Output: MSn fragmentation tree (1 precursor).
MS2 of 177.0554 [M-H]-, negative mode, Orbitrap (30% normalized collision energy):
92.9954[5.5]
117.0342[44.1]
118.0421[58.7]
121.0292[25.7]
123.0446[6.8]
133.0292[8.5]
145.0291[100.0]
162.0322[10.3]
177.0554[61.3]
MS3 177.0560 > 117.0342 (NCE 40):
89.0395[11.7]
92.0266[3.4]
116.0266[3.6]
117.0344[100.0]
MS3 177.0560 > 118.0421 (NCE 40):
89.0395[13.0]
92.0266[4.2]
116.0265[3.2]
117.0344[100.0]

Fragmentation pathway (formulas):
C10H9O3- -(C2H4O2)-> C8H5O-
C10H9O3- -(C2H3O2)-> C8H6O-
Identify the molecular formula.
C10H10O3
Assigned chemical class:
Cinnamic acids and derivatives / Hydroxycinnamic acids and derivatives
Name:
Methyl 4-hydroxycinnamate
In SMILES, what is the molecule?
C(=CC(=O)OC)c1ccc(O)cc1
